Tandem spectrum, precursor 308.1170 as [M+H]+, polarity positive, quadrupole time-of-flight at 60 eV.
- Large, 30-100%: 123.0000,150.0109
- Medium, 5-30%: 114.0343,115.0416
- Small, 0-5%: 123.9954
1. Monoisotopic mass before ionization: 307.1088
2. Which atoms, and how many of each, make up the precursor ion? C15H19ClN3O2+
3. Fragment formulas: 150.0109 C8H5ClN+; 123.0000 C7H4Cl+; 115.0416 C8H5N+; 114.0343 C8H4N+
4. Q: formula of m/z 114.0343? C8H4N+
5. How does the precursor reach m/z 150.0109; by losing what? C7H14N2O2
6. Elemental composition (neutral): C15H18ClN3O2
7. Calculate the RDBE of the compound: 8
8. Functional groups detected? amide; methoxy; tertiary amine; nitrile; benzene ring; pyrrolidine; aryl chloride
9. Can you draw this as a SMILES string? COCC1(C(N)=O)CCCN1Cc1ccc(C#N)cc1Cl
